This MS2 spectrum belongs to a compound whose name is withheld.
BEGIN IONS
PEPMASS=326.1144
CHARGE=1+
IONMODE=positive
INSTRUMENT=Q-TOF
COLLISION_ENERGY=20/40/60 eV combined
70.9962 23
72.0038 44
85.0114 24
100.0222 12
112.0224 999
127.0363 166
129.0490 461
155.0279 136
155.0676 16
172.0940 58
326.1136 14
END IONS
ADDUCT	[M+H]+
FORMULA	C15H17F2N3OS
SMILES	s1cc(C)nc1CNC(=O)NC(C)Cc1c(F)cccc1F
